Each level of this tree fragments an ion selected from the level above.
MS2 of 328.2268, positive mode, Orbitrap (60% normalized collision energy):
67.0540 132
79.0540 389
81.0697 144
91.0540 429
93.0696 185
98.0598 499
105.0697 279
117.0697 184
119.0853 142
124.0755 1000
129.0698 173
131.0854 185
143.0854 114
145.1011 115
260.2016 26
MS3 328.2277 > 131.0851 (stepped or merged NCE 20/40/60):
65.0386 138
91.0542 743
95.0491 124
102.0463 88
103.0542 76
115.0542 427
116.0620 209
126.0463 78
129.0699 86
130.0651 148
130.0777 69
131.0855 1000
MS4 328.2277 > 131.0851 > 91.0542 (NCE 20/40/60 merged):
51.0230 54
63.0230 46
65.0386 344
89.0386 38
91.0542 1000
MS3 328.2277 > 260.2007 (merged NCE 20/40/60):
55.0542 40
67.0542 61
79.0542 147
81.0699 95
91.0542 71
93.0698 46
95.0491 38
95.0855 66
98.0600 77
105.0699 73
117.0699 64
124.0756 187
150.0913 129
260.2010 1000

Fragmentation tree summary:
C21H30NO2+ -(C11H19NO2)-> C10H11+ -(C3H4)-> C7H7+
C21H30NO2+ -(C4H4O)-> C17H26NO+
{"adduct": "[M+H]+", "formula": "C21H29NO2", "name": "Norelgestromin", "smiles": "C#CC1(O)CCC2C3CCC4=CC(=NO)CCC4C3CCC21CC"}
